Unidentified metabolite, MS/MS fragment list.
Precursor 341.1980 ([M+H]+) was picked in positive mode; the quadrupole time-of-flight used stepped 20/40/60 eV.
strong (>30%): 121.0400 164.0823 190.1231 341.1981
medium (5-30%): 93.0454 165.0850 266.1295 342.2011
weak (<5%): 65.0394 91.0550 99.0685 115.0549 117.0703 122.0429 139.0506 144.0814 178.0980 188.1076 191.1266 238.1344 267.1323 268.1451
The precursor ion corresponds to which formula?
C19H25N4O2+
Base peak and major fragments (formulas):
190.1231 C12H16NO+, 164.0823 C8H10N3O+, 121.0400 C6H5N2O+
Loss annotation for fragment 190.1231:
C7H9N3O
What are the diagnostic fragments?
91.0550 = benzyl/tropylium
Which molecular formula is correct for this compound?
C19H24N4O2
Hydrogen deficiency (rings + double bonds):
10
Best-matching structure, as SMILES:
Cc1ccc(C(=O)N(C)CC2OCCN(C)C2c2ccccc2)nn1
